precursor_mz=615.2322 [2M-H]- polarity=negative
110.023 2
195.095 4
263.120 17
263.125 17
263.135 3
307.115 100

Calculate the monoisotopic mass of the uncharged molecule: 308.1195. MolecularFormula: C15H20N2O3S. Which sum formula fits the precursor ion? C30H39N4O6S2-. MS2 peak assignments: 195.095 C10H15N2S-. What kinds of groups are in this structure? carboxylic acid; amide; thiazole. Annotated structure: O=C(O)C1CC1C(=O)NCCCc1nc2c(s1)CCCC2. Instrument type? Bruker timsTOF Pro 2. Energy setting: 20/40/60 eV combined. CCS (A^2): 244.7.
